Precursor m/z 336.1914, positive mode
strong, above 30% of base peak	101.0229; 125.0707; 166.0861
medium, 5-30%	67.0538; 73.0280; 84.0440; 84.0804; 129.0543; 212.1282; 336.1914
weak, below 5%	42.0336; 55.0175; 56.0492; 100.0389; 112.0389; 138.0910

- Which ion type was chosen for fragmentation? [M+H]+
- Neutral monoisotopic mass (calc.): 335.1845
- Give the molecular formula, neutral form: C17H25N3O4
- Which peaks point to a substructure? 84.0804 = tetrahydropyridinium (piperidine type)
- Which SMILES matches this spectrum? CCOC(=O)CCC(=O)N1CCC(Oc2cc(C)nc(C)n2)CC1
- MS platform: Orbitrap ID-X
- Which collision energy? stepped or merged NCE 15/20/30/60
